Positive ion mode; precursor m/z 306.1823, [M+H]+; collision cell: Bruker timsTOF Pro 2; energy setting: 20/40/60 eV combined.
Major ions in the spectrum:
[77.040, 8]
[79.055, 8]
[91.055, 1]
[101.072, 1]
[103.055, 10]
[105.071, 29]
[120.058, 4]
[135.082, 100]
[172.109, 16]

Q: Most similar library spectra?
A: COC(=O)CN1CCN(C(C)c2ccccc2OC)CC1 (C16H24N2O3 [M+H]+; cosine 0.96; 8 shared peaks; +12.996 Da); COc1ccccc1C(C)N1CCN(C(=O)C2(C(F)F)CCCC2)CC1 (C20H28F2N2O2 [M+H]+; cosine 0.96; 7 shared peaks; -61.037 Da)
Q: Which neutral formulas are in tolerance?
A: C16H23N3O3 (+3.5 ppm), C16H23F4N (-5.4 ppm), C11H24ClN7O (+6.3 ppm); 17 CHNOPSFCl formulas within 10 ppm
Q: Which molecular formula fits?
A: C16H23N3O3
Q: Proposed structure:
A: COc1ccccc1C(C)N(C)CC(=O)N1CCNC(=O)C1
